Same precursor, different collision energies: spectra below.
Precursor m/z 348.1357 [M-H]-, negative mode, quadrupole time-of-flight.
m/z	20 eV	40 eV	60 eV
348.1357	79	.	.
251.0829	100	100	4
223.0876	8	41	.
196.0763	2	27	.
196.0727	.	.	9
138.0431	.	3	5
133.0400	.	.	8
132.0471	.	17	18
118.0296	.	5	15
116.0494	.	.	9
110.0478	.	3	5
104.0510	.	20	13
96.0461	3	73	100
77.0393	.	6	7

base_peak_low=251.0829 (C15H11N2O2-); base_peak_high=96.0461 (C5H6NO-)
Formula	C20H19N3O3
Smiles	Cc1nc(C)c(C(=O)NCc2cccc(C(=O)Nc3ccccc3)c2)o1
